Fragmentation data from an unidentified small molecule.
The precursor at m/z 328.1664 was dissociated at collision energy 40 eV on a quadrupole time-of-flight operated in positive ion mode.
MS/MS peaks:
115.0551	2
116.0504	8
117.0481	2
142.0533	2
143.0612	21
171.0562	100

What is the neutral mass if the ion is [M+H]+? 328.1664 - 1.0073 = 327.1591 Da.
Candidates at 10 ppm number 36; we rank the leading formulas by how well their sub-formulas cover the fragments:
C18H21N3O3 +2.5 ppm, 98%
C9H23FN7O3P +2.2 ppm, 75%
C9H26N7O2PS -4.6 ppm, 75%
C13H27F2N3S2 -7.1 ppm, 73%
Consensus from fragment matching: C18H21N3O3 (+2.5 ppm error, RDBE 10).
My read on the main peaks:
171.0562 C10H7N2O+, loss of C8H15NO2
143.0612 C9H7N2+, loss of C9H15NO3
116.0504 C8H6N+, loss of C10H16N2O3
The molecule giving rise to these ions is CCOC(=O)C1CCCN(C(=O)c2ccc(-n3cccn3)cc2)C1 (C18H21N3O3).
